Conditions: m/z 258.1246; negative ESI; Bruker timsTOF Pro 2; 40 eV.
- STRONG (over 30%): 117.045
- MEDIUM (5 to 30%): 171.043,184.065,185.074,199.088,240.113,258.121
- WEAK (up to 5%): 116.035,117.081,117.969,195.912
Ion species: [M-H]-. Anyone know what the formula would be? C14H17N3O2. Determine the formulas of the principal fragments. 240.113 C14H14N3O-; 199.088 C12H11N2O-; 184.065 C11H8N2O-; 117.045 C7H5N2-. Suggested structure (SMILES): CC1C(O)CCCN1C(=O)c1cc2cccnc2[nH]1. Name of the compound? 2-methyl-1-{1H-pyrrolo[2,3-b]pyridine-2-carbonyl}piperidin-3-ol.
